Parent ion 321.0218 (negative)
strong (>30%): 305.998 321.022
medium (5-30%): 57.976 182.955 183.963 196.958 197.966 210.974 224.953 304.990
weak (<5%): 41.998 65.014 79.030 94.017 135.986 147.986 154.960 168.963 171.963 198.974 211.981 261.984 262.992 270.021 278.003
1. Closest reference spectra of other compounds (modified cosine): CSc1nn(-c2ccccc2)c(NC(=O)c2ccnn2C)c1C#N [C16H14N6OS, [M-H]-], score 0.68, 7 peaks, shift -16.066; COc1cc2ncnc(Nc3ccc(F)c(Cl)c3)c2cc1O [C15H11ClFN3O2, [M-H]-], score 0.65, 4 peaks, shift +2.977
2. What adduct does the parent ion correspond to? [M-H]-
3. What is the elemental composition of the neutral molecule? C13H11ClN4O2S
4. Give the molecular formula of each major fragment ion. 305.998 C12H7ClN4O2S-, 304.990 C12H6ClN4O2S-, 224.953 C8H2ClN2O2S-, 210.974 C8H4ClN2OS-, 197.966 C7H3ClN2OS-, 196.958 C7H2ClN2OS-, 183.963 C7H3ClNOS-, 147.986 C7H2NOS-
5. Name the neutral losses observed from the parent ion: CH3 (a methyl radical) to 305.998
6. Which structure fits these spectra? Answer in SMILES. COc1ccc(Cl)c2sc(NC(=O)c3ccnn3C)nc12
7. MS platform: Orbitrap ID-X, MSn scans merged into one pseudo-MS2
8. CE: stepped or merged NCE 20/40/45/60
